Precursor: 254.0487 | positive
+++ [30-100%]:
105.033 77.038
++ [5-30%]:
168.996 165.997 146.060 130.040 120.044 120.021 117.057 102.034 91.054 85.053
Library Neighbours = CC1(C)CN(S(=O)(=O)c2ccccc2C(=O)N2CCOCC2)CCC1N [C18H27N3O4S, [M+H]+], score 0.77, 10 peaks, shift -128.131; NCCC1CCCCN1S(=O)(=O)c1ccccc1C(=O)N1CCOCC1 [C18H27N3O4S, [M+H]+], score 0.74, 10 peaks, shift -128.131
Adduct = [M+H-CH3OH]+
Candidate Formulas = C12H15NO5S (+1.9 ppm), C13H8FN5O2 (+5.0 ppm), C9H14ClF2N3O3 (-5.4 ppm); 35 CHNOPSFCl formulas within 10 ppm
Formula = C12H15NO5S
Fragments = 168.996 C7H5O3S+, 105.033 C7H5O+, 77.038 C6H5+
Smiles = O=S(=O)(c1ccccc1C(=O)OC)N1CCOCC1
Instrument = Bruker timsTOF Pro 2
Collision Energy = 40 eV
Ccs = 143.9
